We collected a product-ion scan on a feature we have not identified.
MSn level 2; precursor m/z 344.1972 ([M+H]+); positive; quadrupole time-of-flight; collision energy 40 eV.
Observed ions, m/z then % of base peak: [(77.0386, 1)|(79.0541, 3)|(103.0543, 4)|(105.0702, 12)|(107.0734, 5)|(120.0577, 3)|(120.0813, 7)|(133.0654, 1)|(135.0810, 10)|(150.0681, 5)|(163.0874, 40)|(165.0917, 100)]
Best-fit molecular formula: C19H25N3O3. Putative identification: 3-[1-(2,4-dimethoxyphenyl)ethyl]-1-[2-(6-methylpyridin-3-yl)ethyl]urea. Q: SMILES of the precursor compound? COc1ccc(C(C)NC(=O)NCCc2ccc(C)nc2)c(OC)c1.
